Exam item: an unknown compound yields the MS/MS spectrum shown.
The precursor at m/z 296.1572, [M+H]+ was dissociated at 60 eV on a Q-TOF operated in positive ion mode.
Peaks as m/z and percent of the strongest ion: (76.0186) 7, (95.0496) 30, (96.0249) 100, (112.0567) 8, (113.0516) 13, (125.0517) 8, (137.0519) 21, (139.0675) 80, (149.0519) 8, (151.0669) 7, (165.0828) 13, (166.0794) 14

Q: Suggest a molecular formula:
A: C15H19F2N3O
Q: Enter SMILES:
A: O=C(N1CCN(c2cccc(F)n2)CC1)C1(F)CCCC1
